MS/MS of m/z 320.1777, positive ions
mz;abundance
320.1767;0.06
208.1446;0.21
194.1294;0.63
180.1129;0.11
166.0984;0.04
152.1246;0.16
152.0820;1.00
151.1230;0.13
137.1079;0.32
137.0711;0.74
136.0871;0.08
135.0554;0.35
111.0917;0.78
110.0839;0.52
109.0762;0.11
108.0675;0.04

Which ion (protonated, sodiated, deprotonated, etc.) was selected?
[M+H]+
Exact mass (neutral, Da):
319.1696
Best-fit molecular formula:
C17H22FN3O2
Major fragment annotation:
208.1446 C11H18N3O+; 180.1129 C9H14N3O+; 152.0820 C7H10N3O+; 137.0711 C7H9N2O+; 135.0554 C7H7N2O+; 111.0917 C6H11N2+; 110.0839 C6H10N2+; 109.0762 C6H9N2+
Rings/DBs:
8
Annotated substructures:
amide; benzene ring; pyrazole; aryl fluoride
Identify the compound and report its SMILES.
N(CC(CC)Oc1ccccc1F)C(=O)c1c(C)nn(C)c1C
Instrument:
Bruker timsTOF Pro 2
Which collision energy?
40 eV
Collision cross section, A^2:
179.8
